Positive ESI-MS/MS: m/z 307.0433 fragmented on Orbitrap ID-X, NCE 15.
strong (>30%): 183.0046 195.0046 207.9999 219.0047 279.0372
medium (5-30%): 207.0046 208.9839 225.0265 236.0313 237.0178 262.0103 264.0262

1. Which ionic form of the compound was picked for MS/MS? [M+H]+
2. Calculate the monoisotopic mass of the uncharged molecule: 306.0358
3. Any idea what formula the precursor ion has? C11H11N6OS2+
4. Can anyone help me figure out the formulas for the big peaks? 219.0047 C10H7N2S2+, 208.9839 C8H5N2OS2+, 207.0046 C9H7N2S2+, 195.0046 C8H7N2S2+, 183.0046 C7H7N2S2+
5. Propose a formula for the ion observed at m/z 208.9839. C8H5N2OS2+
6. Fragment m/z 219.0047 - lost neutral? CH4N4O
7. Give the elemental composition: C11H10N6OS2
8. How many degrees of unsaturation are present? 10
9. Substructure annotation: amide; thiophene; thiazole
10. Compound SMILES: O=C(CCn1cnnn1)Nc1nc(-c2cccs2)cs1
